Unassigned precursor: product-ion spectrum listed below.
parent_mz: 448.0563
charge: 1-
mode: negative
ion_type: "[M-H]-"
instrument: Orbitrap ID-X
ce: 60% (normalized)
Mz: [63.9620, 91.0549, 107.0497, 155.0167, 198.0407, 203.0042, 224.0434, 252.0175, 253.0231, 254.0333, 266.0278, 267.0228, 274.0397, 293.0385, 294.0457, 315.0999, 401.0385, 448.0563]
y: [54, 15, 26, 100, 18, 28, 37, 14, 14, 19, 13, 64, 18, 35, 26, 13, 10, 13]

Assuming [M-H]-, what neutral mass results? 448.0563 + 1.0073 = 449.0636 Da.
Only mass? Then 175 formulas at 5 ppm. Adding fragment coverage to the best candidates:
C17H14F2N7O2PS +0.1 ppm, 100%
C19H17F5NO2PS -0.4 ppm, 100%
C13H19F3N3O7PS +0.5 ppm, 100%
C18H13F6N3O2S +0.7 ppm, 100%
C11H21F5N3O4PS2 +1.0 ppm, 100%
Coverage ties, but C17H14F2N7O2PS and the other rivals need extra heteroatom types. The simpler C18H13F6N3O2S is right (+0.7 ppm; RDBE 11).
Assign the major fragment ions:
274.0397 C11H5F5N3-, loss of C7H7FO2S
224.0434 C10H5F3N3-, loss of C8H7F3O2S
203.0042 C5HF6N2-, loss of C13H11NO2S
155.0167 C7H7O2S-, loss of C11H5F6N3
63.9620 O2S-, loss of C18H12F6N3
Result: Pyr10 | C18H13F6N3O2S | Cc1ccc(S(=O)(=O)Nc2ccc(-n3nc(C(F)(F)F)cc3C(F)(F)F)cc2)cc1
